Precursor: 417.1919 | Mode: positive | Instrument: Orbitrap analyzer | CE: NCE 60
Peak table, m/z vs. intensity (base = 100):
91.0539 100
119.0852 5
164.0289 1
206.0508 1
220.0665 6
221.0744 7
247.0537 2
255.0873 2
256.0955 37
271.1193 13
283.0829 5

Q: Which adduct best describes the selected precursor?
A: [M+H]+
Q: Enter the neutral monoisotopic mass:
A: 416.1848
Q: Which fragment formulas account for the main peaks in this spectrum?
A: 283.0829 C14H11N4O3+, 271.1193 C14H15N4O2+, 119.0852 C9H11+, 91.0539 C7H7+
Q: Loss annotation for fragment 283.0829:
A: C10H14
Q: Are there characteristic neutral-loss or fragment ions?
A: 91.0539 = benzyl/tropylium
Q: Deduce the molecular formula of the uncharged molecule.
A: C24H24N4O3
Q: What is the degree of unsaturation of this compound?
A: 15
Q: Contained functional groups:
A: amide; methoxy; benzene ring; imidazole
Q: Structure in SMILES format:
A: CCC(C(=O)Nc1cc(-c2cn3nc(OC)ccc3n2)ccc1OC)c1ccccc1
